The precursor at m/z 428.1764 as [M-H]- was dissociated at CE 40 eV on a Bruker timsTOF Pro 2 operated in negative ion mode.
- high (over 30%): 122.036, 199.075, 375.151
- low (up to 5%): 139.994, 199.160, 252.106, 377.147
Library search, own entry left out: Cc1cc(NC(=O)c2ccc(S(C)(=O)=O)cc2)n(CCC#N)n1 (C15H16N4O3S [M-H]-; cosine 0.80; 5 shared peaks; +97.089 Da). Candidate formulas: C21H27N5O3S (+0.5 ppm), C12H27F4N5O7 (-2.3 ppm), C18H28ClF4N3O2 (+7.1 ppm); 132 CHNOPSFCl formulas within 10 ppm. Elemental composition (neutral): C21H27N5O3S. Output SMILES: Cc1cc(NC(=O)c2ccc(S(=O)(=O)N(C)C3CCCCC3)cc2)n(CCC#N)n1.
